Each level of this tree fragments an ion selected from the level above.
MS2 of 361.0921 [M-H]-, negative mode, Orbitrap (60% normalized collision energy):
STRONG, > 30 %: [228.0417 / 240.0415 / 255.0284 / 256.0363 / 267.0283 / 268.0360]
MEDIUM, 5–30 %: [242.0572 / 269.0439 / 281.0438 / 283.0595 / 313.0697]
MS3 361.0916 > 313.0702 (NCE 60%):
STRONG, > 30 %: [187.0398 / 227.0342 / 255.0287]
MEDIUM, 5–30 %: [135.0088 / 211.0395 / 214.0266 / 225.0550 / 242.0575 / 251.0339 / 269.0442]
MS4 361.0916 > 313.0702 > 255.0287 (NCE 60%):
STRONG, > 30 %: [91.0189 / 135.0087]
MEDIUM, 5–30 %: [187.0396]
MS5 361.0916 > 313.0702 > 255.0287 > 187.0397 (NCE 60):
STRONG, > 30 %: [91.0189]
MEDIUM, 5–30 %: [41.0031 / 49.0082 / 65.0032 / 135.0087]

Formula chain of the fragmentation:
C18H17O8- -(CH4O2)-> C17H13O6- -(C3H6O)-> C14H7O5-
{"formula": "C18H18O8", "smiles": "COc1cc(O)c(C(CO)C(O)CO)c2oc3cccc(O)c3c(=O)c12", "name": "Secosterigmatocystin", "reported_from": "Bipolaris sorokiniana, Aspergillus nidulans"}
